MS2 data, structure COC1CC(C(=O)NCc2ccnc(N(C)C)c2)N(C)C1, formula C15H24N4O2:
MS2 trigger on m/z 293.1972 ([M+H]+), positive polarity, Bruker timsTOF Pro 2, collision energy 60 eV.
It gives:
80.0501,15
82.0661,100
106.0532,12
107.0610,17
121.0772,9
122.0842,14
123.0922,25
134.0723,9
135.0788,10
136.1008,13
148.0870,9
150.1034,46
